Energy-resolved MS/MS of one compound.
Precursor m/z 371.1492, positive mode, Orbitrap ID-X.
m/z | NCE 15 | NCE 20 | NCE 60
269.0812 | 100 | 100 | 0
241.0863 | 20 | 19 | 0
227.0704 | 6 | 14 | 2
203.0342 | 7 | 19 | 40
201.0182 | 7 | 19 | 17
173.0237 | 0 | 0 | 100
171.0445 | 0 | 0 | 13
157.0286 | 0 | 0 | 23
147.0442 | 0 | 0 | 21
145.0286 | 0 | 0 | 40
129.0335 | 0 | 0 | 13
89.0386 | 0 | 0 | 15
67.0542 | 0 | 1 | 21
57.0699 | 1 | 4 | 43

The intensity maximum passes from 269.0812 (C16H13O4+) at low energy to 173.0237 (C10H5O3+) at high energy.
adduct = [M+H-H2O]+
fragments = 269.0812 C16H13O4+; 241.0863 C15H13O3+; 227.0704 C14H11O3+; 203.0342 C11H7O4+; 201.0182 C11H5O4+; 173.0237 C10H5O3+; 171.0445 C11H7O2+; 157.0286 C10H5O2+
formula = C21H24O7
smiles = c1(OCC(OC(=O)CC(C)C)C(C)(C)O)c2occc2cc2ccc(=O)oc12
name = Heraclenol 2'-O-isovalerate
